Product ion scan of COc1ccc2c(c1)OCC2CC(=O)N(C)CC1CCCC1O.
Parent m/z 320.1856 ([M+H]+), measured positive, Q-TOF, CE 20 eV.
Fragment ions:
- 320.186|45.0 <C18H26NO4+>
- 302.176|68.7 <C18H24NO3+>
- 234.113|4.8 <C13H16NO3+>
- 222.113|3.5 <C12H16NO3+>
- 196.134|9.7 <C11H18NO2+>
- 178.123|4.8 <C11H16NO+>
- 172.134|2.2 <C9H18NO2+>
- 154.123|39.4 <C9H16NO+>
- 149.060|100.0 <C9H9O2+>
- 130.123|8.1 <C7H16NO+>
- 121.065|3.8 <C8H9O+>
- 112.113|10.7 <C7H14N+>
